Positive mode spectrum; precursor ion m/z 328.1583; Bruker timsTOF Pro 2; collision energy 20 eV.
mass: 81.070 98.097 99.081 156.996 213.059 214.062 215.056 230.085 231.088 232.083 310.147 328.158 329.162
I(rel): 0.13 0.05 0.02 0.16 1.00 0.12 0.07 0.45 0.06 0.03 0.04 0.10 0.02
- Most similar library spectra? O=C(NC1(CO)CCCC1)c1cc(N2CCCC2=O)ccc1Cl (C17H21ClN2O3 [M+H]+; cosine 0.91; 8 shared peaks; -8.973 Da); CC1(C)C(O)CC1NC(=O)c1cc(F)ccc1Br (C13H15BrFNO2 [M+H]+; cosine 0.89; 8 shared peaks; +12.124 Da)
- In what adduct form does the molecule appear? [M+H]+
- Candidate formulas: C16H25NO4S (+1.8 ppm), C13H24ClF2N3O2 (-4.5 ppm), C16H26ClN3S (-7.9 ppm); 35 CHNOPSFCl formulas within 10 ppm
- Composition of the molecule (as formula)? C16H25NO4S
- Fragment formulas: 230.085 C10H16NO3S+, 213.059 C10H13O3S+, 156.996 C6H5O3S+, 98.097 C6H12N+, 81.070 C6H9+
- Enter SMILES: CC(C)COc1ccc(S(=O)(=O)NC2CCC(CO)C2)cc1
